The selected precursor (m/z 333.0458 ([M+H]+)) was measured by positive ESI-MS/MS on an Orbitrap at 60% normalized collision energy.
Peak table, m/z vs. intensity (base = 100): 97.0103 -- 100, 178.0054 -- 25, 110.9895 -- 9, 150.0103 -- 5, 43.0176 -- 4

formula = C16H13ClN2O2S
smiles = Cc1onc(-c2ccccc2Cl)c1C(=O)NCc1ccsc1
